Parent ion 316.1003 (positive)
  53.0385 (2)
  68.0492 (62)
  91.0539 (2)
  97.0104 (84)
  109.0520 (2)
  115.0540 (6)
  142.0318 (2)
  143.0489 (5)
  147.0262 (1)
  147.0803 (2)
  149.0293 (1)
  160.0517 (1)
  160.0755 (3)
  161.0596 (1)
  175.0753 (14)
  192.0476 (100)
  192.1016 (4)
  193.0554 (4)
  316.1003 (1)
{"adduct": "[M+H]+", "candidate_formulas": "C17H17NO3S (+0.3 ppm), C9H19ClFN5O2S (-0.6 ppm), C10H20ClFN3O3P (+4.9 ppm); 25 CHNOPSFCl formulas within 5 ppm", "formula": "C17H17NO3S", "rdbe": "10", "smiles": "COc1ccccc1OCC#CCNC(=O)Cc1cccs1", "instrument": "Orbitrap ID-X", "collision_energy": "stepped or merged NCE 20/30/60"}
